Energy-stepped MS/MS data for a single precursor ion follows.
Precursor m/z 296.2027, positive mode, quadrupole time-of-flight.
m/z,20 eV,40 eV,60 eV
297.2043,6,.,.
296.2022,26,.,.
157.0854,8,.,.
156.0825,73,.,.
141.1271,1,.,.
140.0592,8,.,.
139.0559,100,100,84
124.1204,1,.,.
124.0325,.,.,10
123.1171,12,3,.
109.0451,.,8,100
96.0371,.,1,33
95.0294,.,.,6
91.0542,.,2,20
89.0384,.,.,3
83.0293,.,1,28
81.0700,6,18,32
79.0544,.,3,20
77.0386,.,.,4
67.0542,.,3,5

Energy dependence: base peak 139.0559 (C8H8FO+) at low CE -> 109.0451 (C7H6F+) at high CE.
Adduct: [M+H]+
Fragments: 156.0825 C8H11FNO+, 139.0559 C8H8FO+, 124.0325 C7H5FO+, 123.1171 C9H15+, 109.0451 C7H6F+, 96.0371 C6H5F+, 91.0542 C7H7+, 83.0293 C5H4F+
Formula: C17H26FNO2
Smiles: C1CCCC(C(C)(CO)NCc2cc(OC)ccc2F)C1
